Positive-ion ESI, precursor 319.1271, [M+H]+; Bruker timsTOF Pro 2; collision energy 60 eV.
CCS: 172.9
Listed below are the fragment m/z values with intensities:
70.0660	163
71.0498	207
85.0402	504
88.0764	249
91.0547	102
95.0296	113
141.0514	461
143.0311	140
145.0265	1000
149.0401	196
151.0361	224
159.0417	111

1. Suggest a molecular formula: C14H17F3N2O3
2. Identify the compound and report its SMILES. C1OCCC1NC(=O)NCCOc1ccc(C(F)(F)F)cc1
3. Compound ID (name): 3-(oxolan-3-yl)-1-{2-[4-(trifluoromethyl)phenoxy]ethyl}urea
